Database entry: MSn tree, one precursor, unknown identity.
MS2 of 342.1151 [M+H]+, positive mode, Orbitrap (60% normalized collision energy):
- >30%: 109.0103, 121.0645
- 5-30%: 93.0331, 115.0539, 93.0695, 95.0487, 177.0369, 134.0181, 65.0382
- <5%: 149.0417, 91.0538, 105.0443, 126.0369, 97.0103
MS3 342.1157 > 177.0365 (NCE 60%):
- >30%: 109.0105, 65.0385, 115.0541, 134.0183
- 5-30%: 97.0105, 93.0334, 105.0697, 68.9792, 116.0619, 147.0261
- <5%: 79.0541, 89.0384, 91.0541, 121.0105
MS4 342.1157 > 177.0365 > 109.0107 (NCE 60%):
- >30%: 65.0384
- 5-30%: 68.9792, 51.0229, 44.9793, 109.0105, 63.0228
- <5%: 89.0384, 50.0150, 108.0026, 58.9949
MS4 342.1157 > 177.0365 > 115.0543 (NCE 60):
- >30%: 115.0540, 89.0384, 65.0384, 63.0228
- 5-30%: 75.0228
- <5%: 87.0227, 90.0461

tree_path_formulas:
C19H20NO3S+ -(C9H11NO2)-> C10H9OS+ -(C4H4O)-> C6H5S+
C19H20NO3S+ -(C9H11NO2)-> C10H9OS+ -(CH2OS)-> C9H7+
1. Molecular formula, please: C19H19NO3S
2. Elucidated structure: c1sccc1C(CNC(=O)C(C)Oc1ccccc1)c1ccco1
